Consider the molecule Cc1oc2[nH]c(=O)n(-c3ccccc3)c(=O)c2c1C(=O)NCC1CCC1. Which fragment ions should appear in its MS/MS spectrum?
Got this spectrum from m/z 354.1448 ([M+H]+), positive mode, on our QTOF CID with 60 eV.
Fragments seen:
77.0387 ... 85.7
80.0132 ... 47.9
92.0497 ... 28.4
120.0449 ... 100.0
149.0351 ... 54.1
155.0608 ... 45.4
175.0142 ... 98.5
250.0626 ... 94.6
CCS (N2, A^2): 186.1
